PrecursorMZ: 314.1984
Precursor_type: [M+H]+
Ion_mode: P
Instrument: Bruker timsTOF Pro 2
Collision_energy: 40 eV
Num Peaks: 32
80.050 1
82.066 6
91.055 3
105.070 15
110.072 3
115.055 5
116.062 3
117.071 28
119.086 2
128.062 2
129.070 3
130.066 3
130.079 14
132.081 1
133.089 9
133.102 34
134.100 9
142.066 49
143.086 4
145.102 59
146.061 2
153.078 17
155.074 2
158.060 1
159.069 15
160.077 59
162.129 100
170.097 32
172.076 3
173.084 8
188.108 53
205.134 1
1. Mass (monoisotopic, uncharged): 313.1903
2. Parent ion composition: C17H24N5O+
3. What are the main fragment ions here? 188.108 C12H14NO+, 162.129 C11H16N+, 160.077 C10H10NO+, 145.102 C11H13+, 142.066 C10H8N+
4. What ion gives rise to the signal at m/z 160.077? C10H10NO+
5. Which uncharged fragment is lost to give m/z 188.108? C5H10N4
6. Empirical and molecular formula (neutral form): C17H23N5O
7. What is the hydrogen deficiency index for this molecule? 9
8. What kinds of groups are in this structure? urea, benzene ring
9. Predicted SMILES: CCc1ccc2c(c1)CCN(C(=O)NCc1cn(CC)nn1)C2
